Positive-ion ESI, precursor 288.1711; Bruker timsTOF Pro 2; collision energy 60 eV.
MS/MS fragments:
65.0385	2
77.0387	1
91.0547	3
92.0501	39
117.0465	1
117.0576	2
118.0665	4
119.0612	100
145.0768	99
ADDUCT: [M+H]+
FRAGMENTS: 145.0768 C9H9N2+; 119.0612 C7H7N2+; 118.0665 C8H8N+; 92.0501 C6H6N+
FORMULA: C16H21N3O2
RDBE: 8
SMILES: C1COC(C)C(C(=O)NCc2cn3cccc(C)c3n2)C1
